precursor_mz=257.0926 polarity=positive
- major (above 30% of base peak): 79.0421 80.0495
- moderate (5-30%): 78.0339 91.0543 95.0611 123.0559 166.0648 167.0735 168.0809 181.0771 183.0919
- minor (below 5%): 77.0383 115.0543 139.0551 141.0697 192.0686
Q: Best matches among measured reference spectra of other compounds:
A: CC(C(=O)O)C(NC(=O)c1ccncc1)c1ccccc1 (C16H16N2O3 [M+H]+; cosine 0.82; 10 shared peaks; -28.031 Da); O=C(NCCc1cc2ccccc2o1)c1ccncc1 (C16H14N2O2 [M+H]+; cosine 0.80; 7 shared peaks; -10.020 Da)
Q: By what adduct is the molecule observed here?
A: [M+H]+
Q: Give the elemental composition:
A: C14H12N2O3
Q: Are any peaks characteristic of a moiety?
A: 91.0543 = benzyl/tropylium, 77.0383 = phenyl
Q: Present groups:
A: carboxylic acid; amide; benzene ring; pyridine
Q: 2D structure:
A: O=C(NC(C(=O)O)c1ccccc1)c1ccncc1
Q: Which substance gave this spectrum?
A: (2S)-2-phenyl-2-[(pyridin-4-yl)formamido]acetic acid
Q: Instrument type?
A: Bruker timsTOF Pro 2
Q: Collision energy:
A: 60 eV
Q: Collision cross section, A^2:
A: 167.3
